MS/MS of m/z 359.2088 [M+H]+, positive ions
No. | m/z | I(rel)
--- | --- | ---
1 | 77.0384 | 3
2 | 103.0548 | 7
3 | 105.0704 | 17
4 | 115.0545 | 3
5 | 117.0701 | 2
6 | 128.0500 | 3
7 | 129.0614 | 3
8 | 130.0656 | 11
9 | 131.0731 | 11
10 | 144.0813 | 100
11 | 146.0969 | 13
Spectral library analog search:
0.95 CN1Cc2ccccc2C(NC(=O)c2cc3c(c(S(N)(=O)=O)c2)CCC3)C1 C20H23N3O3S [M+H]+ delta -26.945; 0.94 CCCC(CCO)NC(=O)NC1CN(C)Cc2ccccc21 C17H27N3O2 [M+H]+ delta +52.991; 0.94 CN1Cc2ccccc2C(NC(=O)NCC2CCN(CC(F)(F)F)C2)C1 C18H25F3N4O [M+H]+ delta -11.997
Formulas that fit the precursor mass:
C19H26N4O3 (+2.9 ppm), C13H28F2N4O5 (-3.5 ppm), C15H30F3N2O2P (+5.1 ppm), C16H30N4O3S (-6.5 ppm), C13H31ClN4O5 (+9.0 ppm); 44 CHNOPSFCl formulas within 10 ppm
Molecular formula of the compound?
C19H26N4O3
Q: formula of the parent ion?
C19H27N4O3+
Write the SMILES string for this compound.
CN1Cc2ccccc2C(NC(=O)CCCN2C(=O)NC(C)(C)C2=O)C1
Which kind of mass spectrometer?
Bruker timsTOF Pro 2
CE:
60 eV
CCS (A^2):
186.1
